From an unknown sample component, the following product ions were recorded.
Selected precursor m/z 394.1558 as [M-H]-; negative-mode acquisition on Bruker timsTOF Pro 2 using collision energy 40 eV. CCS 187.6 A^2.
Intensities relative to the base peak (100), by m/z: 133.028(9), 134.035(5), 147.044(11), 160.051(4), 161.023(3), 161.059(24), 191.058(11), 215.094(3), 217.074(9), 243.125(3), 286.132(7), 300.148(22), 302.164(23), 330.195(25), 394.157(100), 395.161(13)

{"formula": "C17H25N5O4S", "smiles": "CCS(=O)(=O)N1CCC(C(C)N(C)C(=O)c2ccc3[nH]c(=O)[nH]c3n2)CC1"}
